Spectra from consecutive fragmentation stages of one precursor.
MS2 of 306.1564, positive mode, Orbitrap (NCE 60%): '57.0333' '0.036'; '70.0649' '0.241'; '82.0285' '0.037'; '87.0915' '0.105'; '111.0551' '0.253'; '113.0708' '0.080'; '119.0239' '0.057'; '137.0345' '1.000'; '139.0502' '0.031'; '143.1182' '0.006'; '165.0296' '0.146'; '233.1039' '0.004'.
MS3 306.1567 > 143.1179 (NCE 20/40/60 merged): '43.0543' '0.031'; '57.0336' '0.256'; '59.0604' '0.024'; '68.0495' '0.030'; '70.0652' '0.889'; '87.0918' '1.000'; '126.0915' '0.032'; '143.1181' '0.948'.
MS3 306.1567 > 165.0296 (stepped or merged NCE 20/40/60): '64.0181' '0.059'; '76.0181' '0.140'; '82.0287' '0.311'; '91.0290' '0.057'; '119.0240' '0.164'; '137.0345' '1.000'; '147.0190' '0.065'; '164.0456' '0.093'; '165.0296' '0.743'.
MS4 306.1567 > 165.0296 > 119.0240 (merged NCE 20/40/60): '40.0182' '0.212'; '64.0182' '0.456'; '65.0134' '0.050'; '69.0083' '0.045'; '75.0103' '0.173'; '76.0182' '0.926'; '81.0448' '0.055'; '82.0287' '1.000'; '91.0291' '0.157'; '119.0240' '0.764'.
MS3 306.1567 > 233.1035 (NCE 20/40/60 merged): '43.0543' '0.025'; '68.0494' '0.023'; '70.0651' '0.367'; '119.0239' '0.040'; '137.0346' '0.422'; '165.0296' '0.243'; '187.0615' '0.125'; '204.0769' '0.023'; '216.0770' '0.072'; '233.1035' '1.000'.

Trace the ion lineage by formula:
C14H20N5O3+ -(C7H5N3O2)-> C7H15N2O+
C14H20N5O3+ -(C3H7NO)-> C11H13N4O2+
Question: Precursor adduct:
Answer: [M+H]+
Question: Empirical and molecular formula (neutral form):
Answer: C14H19N5O3
Question: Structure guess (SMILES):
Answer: c1nc(C(N)=O)ccc1NC(=O)NC1CCN(C(=O)CC)C1
